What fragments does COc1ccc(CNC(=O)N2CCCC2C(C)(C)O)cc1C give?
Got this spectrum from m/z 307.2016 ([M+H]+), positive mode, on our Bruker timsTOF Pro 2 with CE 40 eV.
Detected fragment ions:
84.0810 3 C5H10N+
91.0545 5 C7H7+
97.0884 3 C6H11N+
112.1125 35 C7H14N+
120.0570 2 C8H8O+
135.0809 100 C9H11O+
138.0916 7 C8H12NO+
CCS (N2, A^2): 181.0
